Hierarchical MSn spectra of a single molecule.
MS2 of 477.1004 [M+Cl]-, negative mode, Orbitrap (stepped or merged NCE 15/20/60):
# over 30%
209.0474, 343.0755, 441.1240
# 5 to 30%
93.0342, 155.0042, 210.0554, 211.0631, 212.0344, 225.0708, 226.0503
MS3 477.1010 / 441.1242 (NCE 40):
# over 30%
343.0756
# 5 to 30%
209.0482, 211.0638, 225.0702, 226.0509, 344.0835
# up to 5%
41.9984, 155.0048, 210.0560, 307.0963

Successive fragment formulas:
C21H22ClN4O5S-, minus ClH gives C21H21N4O5S-
Formula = C21H22N4O5S
Smiles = Cc1nc(COc2ccc(C(=O)Nc3ccc(S(=O)(=O)N(C)C4CC4)cc3)cc2)no1
